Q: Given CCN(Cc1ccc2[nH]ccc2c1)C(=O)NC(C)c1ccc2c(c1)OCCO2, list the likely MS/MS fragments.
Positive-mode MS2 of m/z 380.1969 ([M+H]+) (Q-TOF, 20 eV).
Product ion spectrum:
> 30 %	130.0655 [C9H8N+] 163.0761 [C10H11O2+] 380.1980 [C22H26N3O3+]
5–30 %	101.0713 [C4H9N2O+] 149.0602 [C9H9O2+] 201.1029 [C12H13N2O+] 218.1293 [C12H16N3O+] 244.1450 [C14H18N3O+]
≤ 5 %	173.1080 [C11H13N2+] 263.1395 [C14H19N2O3+]
